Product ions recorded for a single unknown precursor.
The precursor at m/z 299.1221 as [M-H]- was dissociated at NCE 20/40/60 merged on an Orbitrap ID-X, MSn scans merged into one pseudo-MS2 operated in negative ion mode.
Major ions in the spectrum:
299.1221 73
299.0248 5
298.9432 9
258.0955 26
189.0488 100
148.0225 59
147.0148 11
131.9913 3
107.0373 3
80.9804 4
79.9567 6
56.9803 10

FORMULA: C17H20N2OS
SMILES: Cc1nc(-c2cccc(NC(=O)C3CCCCC3)c2)cs1
